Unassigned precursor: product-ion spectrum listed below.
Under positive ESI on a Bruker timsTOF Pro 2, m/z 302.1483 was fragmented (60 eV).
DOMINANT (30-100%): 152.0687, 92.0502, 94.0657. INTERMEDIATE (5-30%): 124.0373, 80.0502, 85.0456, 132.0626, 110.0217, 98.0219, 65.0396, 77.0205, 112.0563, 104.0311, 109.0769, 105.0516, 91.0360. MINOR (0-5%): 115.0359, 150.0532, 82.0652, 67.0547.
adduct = [M+H]+
formula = C14H18F3N3O
smiles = CC(=O)N1CC(NCc2cccnc2)CCC1C(F)(F)F
name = 1-(5-{[(pyridin-3-yl)methyl]amino}-2-(trifluoromethyl)piperidin-1-yl)ethan-1-one
